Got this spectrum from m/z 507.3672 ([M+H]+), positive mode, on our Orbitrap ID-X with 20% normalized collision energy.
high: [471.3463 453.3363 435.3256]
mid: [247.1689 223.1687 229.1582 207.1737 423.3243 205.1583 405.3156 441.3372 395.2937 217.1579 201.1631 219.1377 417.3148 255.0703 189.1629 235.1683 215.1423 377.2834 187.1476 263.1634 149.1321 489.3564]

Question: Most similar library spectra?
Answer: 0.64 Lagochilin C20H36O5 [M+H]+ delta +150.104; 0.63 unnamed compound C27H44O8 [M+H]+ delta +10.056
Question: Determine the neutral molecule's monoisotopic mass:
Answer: 506.3607
Question: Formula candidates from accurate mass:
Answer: C30H50O6 (-1.6 ppm), C26H52ClFN4S (+2.8 ppm), C26H46N6O4 (+3.7 ppm), C24H48F2N6OS (+4.1 ppm); 28 CHNOPSFCl formulas within 5 ppm
Question: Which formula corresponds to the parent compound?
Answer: C30H50O6
Question: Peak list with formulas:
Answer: 471.3463 C30H47O4+, 453.3363 C30H45O3+, 435.3256 C30H43O2+
Question: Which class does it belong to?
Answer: Prenol lipids
Question: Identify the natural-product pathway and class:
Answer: Terpenoids; Triterpenoids; Oleanane triterpenoids
Question: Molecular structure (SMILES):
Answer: CC1(C)CC2C3=CCC4C5(C)CCC(O)C(C)(CO)C5CCC4(C)C3(C)CC(O)C2(CO)C(O)C1O
Question: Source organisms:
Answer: Gymnema sylvestre, Camellia sasanqua, among others
